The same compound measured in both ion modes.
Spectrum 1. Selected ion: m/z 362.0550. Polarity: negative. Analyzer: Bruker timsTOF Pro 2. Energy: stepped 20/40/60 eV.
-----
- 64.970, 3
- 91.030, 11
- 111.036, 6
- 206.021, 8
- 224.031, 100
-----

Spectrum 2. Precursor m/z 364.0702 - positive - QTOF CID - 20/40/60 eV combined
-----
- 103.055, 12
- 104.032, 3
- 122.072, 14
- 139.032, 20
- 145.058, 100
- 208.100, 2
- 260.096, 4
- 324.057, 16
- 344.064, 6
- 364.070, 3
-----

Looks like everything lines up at 363.0623 from 362.0550 as [M-H]-; 363.0629 from 364.0702 as [M+H]+ neutral.
Top-ranked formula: C14H16ClF2N3O2S
What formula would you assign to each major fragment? from the [M+H]+ precursor, 344.064 C14H16ClFN3O2S+, 324.057 C14H15ClN3O2S+, 145.058 C6H7F2N2+
Structure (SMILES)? Cn1cc(C(F)F)c(CNS(=O)(=O)CCc2cccc(Cl)c2)n1
